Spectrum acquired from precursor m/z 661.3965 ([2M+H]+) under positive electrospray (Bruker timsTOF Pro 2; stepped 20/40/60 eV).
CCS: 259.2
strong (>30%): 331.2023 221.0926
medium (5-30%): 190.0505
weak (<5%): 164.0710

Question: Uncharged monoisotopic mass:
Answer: 330.1943
Question: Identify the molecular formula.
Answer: C19H26N2O3
Question: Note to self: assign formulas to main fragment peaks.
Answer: 331.2023 C19H27N2O3+, 221.0926 C11H13N2O3+, 190.0505 C10H8NO3+, 164.0710 C9H10NO2+
Question: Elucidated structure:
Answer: CN(C(=O)c1ccc(N2CCOC2=O)cc1)C1CCCCCCC1
